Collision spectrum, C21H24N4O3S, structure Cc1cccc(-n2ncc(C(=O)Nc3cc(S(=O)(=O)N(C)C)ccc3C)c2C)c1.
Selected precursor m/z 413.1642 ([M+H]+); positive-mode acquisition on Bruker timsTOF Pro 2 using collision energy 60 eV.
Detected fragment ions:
<mass>91.0542 130.0656 132.0812 144.0811 156.0685 158.0605 159.0637 169.0766 171.0921 173.0720 184.0638 199.0875</mass>
<h>5 6 5 5 2 3 3 2 5 2 3 100</h>
<label>"C7H7+" "" "" "" "" "" "" "C11H9N2+" "C11H11N2+" "" "C11H8N2O+" "C12H11N2O+"</label>
Ion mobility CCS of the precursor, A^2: 194.7
